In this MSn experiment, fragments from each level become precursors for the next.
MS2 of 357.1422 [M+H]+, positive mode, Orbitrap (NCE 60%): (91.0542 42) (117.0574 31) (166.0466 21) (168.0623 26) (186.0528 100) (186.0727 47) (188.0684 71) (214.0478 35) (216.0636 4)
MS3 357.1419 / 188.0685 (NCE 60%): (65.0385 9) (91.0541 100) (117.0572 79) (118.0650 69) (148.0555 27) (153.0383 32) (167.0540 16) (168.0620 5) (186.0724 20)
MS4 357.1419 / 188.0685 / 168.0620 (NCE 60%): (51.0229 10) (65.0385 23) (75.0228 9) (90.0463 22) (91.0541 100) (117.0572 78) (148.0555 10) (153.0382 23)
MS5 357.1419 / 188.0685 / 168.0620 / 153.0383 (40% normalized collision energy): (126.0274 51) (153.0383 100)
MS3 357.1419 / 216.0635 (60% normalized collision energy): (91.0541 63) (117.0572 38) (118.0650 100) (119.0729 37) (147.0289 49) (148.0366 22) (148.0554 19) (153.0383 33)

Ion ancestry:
C17H20F3N2O3+, minus C8H11NO3 gives C9H9F3N+, minus FH gives C9H8F2N+, minus CH3 gives C8H5F2N+
C17H20F3N2O3+, minus C7H11NO2 gives C10H9F3NO+
{"formula": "C17H19F3N2O3", "smiles": "O=C(O)CC1CCCN(C(=O)c2cc(C3CC3)nc(C(F)(F)F)c2)C1"}
